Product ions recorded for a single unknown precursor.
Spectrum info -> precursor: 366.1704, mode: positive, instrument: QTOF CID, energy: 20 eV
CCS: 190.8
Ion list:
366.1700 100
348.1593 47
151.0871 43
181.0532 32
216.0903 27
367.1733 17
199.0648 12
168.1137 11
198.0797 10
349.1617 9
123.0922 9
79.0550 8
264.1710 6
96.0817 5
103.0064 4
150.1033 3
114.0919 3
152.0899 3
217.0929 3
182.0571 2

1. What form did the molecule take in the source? [M+Na]+
2. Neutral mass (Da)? 343.1808
3. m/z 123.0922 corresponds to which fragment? C7H11N2+
4. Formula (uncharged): C18H22FN5O
5. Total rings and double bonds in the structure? 10
6. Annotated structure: c1ncc(C)cc1C(=O)N(C)CC1CC(F)CN1Cc1cncnc1
